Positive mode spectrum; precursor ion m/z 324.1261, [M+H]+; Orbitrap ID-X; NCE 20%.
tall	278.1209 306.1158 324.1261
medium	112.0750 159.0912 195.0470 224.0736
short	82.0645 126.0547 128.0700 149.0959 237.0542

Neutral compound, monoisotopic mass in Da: 323.1191
Ion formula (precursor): C16H22NO4S+
Peak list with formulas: 306.1158 C16H20NO3S+; 278.1209 C15H20NO2S+; 224.0736 C11H14NO2S+; 195.0470 C10H11O2S+; 112.0750 C6H10NO+
Annotated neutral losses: H2O (water) to 306.1158; CH2O2 (formic acid (or H2O + CO)) to 278.1209
What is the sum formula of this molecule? C16H21NO4S
IHD? 7
Assigned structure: O=C(O)C1CCN(S(=O)(=O)c2ccc3c(c2)CCCC3)CC1
